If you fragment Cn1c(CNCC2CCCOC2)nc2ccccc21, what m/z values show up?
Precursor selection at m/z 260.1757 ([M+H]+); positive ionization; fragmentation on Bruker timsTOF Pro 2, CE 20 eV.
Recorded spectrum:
[260.1763]=999[C15H22N3O+] [145.0766]=805[C9H9N2+] [133.0767]=374[C8H9N2+]
Collision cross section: 158.3
